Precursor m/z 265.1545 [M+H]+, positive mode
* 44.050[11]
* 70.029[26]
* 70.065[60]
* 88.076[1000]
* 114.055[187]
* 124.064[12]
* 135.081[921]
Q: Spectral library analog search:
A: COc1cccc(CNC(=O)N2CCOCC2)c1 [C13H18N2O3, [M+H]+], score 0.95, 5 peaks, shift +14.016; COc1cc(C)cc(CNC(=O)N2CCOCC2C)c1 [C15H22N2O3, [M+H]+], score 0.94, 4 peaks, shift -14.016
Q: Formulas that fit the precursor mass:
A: C12H22F2N2S (+0.2 ppm), C14H20N2O3 (-0.6 ppm), C8H21N6O2P (+3.3 ppm); 6 CHNOPSFCl formulas within 5 ppm
Q: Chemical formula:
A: C14H20N2O3
Q: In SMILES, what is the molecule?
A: COc1cc(C)cc(CNC(=O)N2CCOCC2)c1
Q: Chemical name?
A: N-[(3-methoxy-5-methylphenyl)methyl]morpholine-4-carboxamide
Q: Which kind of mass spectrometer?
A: Orbitrap ID-X
Q: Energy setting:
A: NCE 30%
